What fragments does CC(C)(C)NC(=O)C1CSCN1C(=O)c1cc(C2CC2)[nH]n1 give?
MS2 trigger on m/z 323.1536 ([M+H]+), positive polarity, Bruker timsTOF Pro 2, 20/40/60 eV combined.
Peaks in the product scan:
[77.0388,13], [135.0557,100], [222.0699,39], [224.0669,3], [250.0646,18]
CCS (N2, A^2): 180.1
